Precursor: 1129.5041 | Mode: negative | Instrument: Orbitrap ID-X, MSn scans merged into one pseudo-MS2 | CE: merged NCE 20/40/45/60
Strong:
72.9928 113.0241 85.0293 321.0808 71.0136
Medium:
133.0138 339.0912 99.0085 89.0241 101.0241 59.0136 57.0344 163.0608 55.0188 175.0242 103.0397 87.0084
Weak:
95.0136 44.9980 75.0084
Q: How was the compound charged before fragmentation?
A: [M-H]-
Q: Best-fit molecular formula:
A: C54H82O25
Q: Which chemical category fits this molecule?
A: Terpene glycosides
Q: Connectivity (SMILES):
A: C1(OC2OC(C)C(O)C(O)C2O)C(OC2C(OC3C(OC4CCC5(C)C(CCC6(C)C5CC=C5C7CC(C)(C(=O)O)CCC7(C)CCC56C)C4(C)C)OC(C(=O)O)C(O)C3O)OC(C(=O)O)C(O)C2O)OC(C(=O)O)C(O)C1O
